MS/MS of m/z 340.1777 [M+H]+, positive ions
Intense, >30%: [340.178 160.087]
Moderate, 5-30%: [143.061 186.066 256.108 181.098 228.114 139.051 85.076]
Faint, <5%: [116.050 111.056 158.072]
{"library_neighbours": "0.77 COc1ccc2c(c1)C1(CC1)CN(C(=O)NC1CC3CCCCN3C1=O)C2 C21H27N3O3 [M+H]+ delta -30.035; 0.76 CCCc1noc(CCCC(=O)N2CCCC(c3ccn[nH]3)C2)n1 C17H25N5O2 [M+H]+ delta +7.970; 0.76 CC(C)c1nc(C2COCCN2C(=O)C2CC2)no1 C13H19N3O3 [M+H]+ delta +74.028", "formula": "C18H21N5O2", "fragments": "186.066 C10H8N3O+, 160.087 C9H10N3+, 143.061 C9H7N2+", "smiles": "C(CC(=O)Nc1cccc(-c2ncc[nH]2)c1)Cc1nc(CCC)no1", "instrument": "Bruker timsTOF Pro 2", "collision_energy": "stepped 20/40/60 eV", "ccs": "175.9"}
